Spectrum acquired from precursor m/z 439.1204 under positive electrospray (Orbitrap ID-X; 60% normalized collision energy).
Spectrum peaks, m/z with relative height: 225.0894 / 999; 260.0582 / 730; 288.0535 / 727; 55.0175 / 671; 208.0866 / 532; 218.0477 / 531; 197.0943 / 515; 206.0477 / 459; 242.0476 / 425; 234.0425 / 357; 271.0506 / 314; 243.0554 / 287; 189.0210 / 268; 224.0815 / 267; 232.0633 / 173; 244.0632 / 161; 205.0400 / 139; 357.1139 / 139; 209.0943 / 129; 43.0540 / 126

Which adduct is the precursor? [M+H]+
Based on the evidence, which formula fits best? C19H23ClN4O4S
Which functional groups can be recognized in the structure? lactam; sulfonamide; benzene ring; pyrazole; aryl chloride
What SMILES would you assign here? Cc1nn2c(c1-c1ccc(Cl)c(S(=O)(=O)NCCC(C)C)c1)NC(=O)CCC2=O
